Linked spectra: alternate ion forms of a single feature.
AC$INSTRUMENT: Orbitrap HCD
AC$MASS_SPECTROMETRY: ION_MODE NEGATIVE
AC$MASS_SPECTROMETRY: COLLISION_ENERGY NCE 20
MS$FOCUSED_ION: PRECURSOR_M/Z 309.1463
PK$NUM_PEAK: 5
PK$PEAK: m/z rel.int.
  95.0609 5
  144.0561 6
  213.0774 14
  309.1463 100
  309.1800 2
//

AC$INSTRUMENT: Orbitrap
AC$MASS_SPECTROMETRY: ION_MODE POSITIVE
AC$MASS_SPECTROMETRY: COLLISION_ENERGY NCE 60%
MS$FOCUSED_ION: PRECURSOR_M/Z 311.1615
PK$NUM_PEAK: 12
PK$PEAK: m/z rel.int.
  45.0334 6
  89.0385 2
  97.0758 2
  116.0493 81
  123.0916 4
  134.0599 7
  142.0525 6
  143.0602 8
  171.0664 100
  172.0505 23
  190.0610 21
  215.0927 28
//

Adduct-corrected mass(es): 310.1536 from 309.1463 as [M-H]-; 310.1542 from 311.1615 as [M+H]+.
formula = C16H18N6O
fragments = from the [M+H]+ precursor, 215.0927 C11H11N4O+; 172.0505 C9H6N3O+; 171.0664 C9H7N4+; 123.0916 C7H11N2+
smiles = Cc1cc(C)n(CCNC(=O)c2cc(-c3ccccn3)n[nH]2)n1
